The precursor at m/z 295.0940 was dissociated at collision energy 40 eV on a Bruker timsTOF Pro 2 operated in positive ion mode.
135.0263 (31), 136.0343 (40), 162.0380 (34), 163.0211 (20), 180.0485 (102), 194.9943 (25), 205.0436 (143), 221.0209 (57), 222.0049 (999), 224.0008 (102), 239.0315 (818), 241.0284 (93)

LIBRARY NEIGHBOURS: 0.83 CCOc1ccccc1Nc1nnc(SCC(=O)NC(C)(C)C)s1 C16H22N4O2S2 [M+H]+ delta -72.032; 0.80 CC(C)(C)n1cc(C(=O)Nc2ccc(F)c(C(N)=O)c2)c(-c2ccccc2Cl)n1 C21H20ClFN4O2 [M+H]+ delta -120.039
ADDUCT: [M+H]+
NEUTRAL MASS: 294.0861
FORMULA: C14H18N2OS2
SMILES: c12c(sc3nc(SCC(C)C)[nH]c(=O)c13)CCCC2
